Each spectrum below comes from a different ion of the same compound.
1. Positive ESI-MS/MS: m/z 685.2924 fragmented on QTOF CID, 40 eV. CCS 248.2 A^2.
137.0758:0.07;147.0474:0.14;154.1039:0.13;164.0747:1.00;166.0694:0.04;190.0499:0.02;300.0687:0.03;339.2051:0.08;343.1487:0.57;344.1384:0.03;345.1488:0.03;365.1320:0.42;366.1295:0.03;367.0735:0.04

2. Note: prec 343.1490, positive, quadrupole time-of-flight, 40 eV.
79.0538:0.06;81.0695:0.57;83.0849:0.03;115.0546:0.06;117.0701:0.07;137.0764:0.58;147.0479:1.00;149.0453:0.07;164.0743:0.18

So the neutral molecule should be 342.1426 from 685.2924 as [2M+H]+; 342.1417 from 343.1490 as [M+H]+.
FORMULA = C16H23FN2O3S
FRAGMENTS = from the [2M+H]+ precursor, 343.1487 C16H24FN2O3S+; 164.0747 C6H14NO2S+; 147.0474 C6H11O2S+; 137.0758 C9H10F+
SMILES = Cc1cc(F)ccc1CCNC(=O)NCC1CCS(=O)(=O)CC1
